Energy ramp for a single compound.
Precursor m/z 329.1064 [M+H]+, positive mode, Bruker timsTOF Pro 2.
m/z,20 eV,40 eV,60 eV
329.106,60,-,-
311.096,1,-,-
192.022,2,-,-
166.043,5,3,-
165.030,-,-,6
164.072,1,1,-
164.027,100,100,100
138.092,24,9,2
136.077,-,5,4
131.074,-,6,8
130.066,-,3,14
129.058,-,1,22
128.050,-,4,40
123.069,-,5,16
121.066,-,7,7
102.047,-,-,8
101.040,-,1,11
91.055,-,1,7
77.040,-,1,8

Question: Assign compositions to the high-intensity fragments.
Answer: 164.027 C9H7ClN+, 138.092 C8H12NO+, 130.066 C9H8N+, 129.058 C9H7N+, 128.050 C9H6N+, 101.040 C8H5+
Question: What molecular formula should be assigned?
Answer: C18H17ClN2O2
Question: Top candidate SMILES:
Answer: Cc1ccc(NC(=O)Cc2c[nH]c3cc(Cl)ccc23)c(C)c1O
